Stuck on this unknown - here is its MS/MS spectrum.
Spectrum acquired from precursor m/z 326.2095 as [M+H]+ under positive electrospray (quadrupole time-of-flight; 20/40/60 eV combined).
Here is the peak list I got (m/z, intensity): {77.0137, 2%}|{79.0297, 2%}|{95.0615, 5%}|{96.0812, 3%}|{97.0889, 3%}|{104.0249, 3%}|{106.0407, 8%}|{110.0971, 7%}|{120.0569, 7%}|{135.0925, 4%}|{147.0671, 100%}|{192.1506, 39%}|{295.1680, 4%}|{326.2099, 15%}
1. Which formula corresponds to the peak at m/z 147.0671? C7H7N4+
2. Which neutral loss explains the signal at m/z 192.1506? C6H6N4
3. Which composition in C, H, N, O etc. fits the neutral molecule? C17H23N7
4. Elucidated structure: CN(CC1CCCN(C)C1c1ccnn1C)c1cnc(C#N)cn1
